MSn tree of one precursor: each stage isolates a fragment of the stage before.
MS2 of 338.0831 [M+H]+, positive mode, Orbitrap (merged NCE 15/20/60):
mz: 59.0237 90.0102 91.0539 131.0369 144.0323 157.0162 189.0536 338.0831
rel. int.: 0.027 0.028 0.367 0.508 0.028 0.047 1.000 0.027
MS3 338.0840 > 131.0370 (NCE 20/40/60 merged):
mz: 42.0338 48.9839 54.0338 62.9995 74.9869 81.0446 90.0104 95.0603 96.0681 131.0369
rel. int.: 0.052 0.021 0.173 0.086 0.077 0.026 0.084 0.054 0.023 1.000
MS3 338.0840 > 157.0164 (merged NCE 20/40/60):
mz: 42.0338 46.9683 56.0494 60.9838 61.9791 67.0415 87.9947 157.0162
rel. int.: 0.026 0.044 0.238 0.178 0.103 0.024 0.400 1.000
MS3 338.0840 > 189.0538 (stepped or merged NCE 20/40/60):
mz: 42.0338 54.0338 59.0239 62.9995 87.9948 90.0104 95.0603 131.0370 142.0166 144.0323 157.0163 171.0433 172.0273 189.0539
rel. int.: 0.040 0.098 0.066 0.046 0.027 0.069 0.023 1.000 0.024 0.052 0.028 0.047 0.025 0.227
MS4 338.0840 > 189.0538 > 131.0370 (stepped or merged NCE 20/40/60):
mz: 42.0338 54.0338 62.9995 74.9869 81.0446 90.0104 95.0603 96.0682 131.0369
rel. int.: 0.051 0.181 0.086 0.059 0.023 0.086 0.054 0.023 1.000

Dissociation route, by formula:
C14H17ClN5OS+ -(C9H9N3OS)-> C5H8ClN2+
C14H17ClN5OS+ -(C8H11N3S)-> C6H6ClN2O+
C14H17ClN5OS+ -(C8H7NS)-> C6H10ClN4O+ -(CH2N2O)-> C5H8ClN2+
Which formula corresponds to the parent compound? C14H16ClN5OS
2D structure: Cc1nn(C)c(C(=O)NNC(=S)NCc2ccccc2)c1Cl
